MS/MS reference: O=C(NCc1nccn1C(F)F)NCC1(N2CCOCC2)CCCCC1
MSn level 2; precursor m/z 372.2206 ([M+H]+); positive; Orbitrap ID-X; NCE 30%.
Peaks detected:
ProductMz: 88.076; 95.085; 112.112; 131.042; 148.068; 174.047; 225.160; 285.152
relative abundance: 224; 41; 85; 110; 999; 220; 549; 115
ion: C4H10NO+; C7H11+; C7H14N+; C5H5F2N2+; C5H8F2N3+; C6H6F2N3O+; C12H21N2O2+; C13H19F2N4O+
